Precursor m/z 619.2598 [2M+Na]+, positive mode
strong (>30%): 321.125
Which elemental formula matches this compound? C14H22N2O3S. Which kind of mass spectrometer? Bruker timsTOF Pro 2. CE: 40 eV. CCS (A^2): 226.9.
